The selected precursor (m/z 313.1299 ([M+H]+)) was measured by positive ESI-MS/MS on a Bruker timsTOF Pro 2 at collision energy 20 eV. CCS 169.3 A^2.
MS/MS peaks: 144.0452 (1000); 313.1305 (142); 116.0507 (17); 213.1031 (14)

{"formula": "C16H16N4O3", "fragments": "144.0452 C9H6NO+", "smiles": "O=C(NC1COCC1Oc1cn[nH]c1)c1ccc2cc[nH]c2c1"}
